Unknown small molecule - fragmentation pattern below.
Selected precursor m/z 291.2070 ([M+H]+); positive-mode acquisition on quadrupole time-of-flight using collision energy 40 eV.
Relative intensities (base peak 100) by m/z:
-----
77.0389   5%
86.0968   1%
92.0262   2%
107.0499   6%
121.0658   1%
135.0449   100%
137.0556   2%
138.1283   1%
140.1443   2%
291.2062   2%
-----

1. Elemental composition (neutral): C17H26N2O2
2. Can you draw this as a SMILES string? COc1ccc(C(=O)NCC2CCCN(C(C)C)C2)cc1
